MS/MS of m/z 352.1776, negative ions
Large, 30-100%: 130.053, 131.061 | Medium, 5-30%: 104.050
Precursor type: [M-H]-
MolecularFormula: C19H23N5O2
Molecular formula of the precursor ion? C19H22N5O2-
Fragmentation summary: 131.061 C8H7N2-, 130.053 C8H6N2-, 104.050 C7H6N-
What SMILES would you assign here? Cc1nn(C)c(C)c1C1OCCC1NC(=O)Cc1ccc2[nH]ncc2c1
MS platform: Bruker timsTOF Pro 2
Energy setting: 60 eV
CCS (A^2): 193.2
